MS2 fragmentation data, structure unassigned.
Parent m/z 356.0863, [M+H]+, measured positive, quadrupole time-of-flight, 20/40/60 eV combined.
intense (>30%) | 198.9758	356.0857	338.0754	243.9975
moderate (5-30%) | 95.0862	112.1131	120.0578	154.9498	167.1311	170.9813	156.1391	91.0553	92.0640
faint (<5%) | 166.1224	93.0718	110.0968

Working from [M+H]+: M = 356.0863 - 1.0073 = 355.0790 Da.
The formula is C16H22BrNO3 (+2.0 ppm, RDBE 6).
Can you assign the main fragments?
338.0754 C16H21BrNO2+, loss of water (H2O)
243.9975 C9H11BrNO2+, loss of C7H12O
198.9758 C8H8BrO+, loss of C8H15NO2
112.1131 C7H14N+, loss of C9H9BrO3
95.0862 C7H11+, loss of C9H12BrNO3
Candidate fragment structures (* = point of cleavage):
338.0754 *CC1CCCCC1NC(=O)C(C)Oc1ccc(Br)cc1
243.9975 *NC(=O)C(C)Oc1ccc(Br)cc1
198.9758 *C(C)Oc1ccc(Br)cc1
112.1131 *CC1CCCCC1N*
Spectrum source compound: CC(Oc1ccc(Br)cc1)C(=O)NC1CCCCC1CO, C16H22BrNO3.
